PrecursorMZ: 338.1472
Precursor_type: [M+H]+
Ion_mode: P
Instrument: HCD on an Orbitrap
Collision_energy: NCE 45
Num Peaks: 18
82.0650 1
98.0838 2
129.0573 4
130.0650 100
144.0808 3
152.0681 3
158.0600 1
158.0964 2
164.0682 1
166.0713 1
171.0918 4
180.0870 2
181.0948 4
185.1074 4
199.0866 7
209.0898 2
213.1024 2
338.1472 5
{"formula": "C17H18F3N3O", "groups": "amide, tertiary amine, benzene ring, pyridine, piperazine, trifluoromethyl", "smiles": "C(=O)(c1ccnc2ccccc12)N1CCN(CC(F)(F)F)C(C)C1"}
